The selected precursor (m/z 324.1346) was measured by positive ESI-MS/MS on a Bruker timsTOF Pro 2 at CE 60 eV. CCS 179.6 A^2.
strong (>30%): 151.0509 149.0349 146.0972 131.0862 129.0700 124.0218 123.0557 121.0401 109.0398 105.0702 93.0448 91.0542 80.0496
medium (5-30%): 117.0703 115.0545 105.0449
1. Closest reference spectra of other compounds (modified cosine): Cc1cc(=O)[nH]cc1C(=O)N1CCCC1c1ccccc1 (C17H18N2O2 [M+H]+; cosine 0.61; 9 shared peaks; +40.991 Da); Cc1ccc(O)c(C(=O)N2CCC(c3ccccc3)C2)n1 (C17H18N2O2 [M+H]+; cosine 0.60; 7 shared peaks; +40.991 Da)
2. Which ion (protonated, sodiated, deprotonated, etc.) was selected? [M+H]+
3. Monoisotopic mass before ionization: 323.1270
4. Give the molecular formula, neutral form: C18H17N3O3
5. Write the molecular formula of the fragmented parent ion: C18H18N3O3+
6. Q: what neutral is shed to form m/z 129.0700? C8H9N3O3
7. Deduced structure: c1ccccc1C1CCN(C(=O)c2cnc3c(c2)NC(=O)CO3)C1
8. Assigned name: 7-(3-phenylpyrrolidine-1-carbonyl)-1H,2H,3H-pyrido[2,3-b][1,4]oxazin-2-one
